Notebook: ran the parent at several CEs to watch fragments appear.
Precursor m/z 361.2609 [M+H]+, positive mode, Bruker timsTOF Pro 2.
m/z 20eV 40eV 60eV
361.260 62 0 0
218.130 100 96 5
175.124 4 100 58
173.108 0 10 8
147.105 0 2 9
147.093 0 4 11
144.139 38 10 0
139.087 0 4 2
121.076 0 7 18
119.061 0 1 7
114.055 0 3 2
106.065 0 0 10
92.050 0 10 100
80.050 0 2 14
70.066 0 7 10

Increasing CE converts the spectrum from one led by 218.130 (C12H16N3O+) to one led by 92.050 (C6H6N+).
Question: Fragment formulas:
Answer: 218.130 C12H16N3O+; 175.124 C11H15N2+; 147.093 C9H11N2+; 144.139 C8H18NO+; 121.076 C7H9N2+; 106.065 C7H8N+; 92.050 C6H6N+; 80.050 C5H6N+
Question: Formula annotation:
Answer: C20H32N4O2
Question: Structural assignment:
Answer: c1cnccc1CN1CCC(NC(=O)N2CCC(OCC(C)C)C2)CC1
